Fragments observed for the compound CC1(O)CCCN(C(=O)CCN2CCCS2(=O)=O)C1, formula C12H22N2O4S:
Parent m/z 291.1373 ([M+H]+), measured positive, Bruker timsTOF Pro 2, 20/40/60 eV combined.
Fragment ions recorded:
m/z: 273.127 Int.: 100.0 [C12H21N2O3S+]
m/z: 98.097 Int.: 95.1 [C6H12N+]
m/z: 134.028 Int.: 47.4 [C4H8NO2S+]
m/z: 291.138 Int.: 20.5 [C12H23N2O4S+]
m/z: 152.108 Int.: 3.3 [C9H14NO+]
m/z: 70.066 Int.: 3.2 [C4H8N+]
m/z: 170.118 Int.: 3.0 [C9H16NO2+]
